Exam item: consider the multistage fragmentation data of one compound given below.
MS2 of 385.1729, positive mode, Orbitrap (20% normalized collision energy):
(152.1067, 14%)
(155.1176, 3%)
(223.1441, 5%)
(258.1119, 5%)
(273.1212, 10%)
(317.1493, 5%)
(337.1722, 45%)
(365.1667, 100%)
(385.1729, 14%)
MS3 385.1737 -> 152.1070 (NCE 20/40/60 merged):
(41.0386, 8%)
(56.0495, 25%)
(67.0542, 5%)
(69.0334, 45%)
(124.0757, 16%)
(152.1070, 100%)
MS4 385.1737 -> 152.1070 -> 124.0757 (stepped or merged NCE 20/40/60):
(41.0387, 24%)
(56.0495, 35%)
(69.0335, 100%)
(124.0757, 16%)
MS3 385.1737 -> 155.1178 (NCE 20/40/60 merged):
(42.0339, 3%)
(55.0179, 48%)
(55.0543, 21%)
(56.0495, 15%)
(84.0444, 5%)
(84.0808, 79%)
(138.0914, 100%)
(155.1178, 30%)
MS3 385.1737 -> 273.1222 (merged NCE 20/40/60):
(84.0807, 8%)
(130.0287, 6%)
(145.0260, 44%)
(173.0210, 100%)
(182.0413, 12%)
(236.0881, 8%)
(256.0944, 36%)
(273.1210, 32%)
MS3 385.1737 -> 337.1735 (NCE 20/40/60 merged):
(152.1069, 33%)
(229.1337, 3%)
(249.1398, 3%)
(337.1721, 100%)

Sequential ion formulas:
C19H24F3N2O3+ -(C10H10F3NO2)-> C9H14NO+ -(C2H4)-> C7H10NO+
C19H24F3N2O3+ -(C11H9F3O2)-> C8H15N2O+
C19H24F3N2O3+ -(C4H7F3)-> C15H17N2O3+
adduct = [M+H]+
formula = C19H23F3N2O3
smiles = CC(Oc1ccccc1C(F)(F)F)C(=O)N1CCC(NC(=O)C2CC2)CC1
